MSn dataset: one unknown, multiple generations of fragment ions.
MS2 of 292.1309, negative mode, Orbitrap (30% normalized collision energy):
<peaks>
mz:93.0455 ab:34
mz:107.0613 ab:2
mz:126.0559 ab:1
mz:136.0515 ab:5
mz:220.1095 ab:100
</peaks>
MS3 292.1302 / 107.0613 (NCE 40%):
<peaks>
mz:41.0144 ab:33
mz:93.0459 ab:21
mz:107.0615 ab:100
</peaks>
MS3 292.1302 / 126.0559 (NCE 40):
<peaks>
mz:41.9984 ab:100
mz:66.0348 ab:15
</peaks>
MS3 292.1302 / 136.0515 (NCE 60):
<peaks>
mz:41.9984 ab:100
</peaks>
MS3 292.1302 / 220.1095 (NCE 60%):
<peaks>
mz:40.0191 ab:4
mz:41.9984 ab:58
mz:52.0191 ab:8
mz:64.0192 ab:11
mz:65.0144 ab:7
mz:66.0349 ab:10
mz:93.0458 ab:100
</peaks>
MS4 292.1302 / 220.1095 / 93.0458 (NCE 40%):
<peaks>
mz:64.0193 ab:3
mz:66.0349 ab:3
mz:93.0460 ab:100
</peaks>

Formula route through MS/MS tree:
C14H18N3O4-, minus C8H10N2O2 gives C6H8NO2-
C14H18N3O4-, minus C8H12O3 gives C6H6N3O-
C14H18N3O4-, minus C3H4O2 gives C11H14N3O2-, minus C6H9NO2 gives C5H5N2-
Which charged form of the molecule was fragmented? [M-H]-. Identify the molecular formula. C14H19N3O4. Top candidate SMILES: Cc1cc(C(=O)N(CCC(=O)O)CC2CCCO2)ncn1.
